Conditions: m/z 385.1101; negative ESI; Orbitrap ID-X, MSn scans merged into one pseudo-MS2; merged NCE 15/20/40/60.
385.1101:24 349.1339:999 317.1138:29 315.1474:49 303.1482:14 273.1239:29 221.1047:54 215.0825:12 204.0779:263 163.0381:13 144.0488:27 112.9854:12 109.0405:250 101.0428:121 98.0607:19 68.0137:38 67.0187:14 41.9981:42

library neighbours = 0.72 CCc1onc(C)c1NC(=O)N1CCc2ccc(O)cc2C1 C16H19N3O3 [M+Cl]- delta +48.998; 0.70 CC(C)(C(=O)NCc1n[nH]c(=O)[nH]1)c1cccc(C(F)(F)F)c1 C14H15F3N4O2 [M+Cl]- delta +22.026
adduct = [M+Cl]-
neutral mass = 350.1413
formula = C16H22N4O3S
smiles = Cc1nc(C(=O)N2CCC(NC(=O)C3CCCSC3)C2)cc(=O)[nH]1
name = N-[(3R)-1-(2-methyl-6-oxo-1,6-dihydropyrimidine-4-carbonyl)pyrrolidin-3-yl]thiane-3-carboxamide
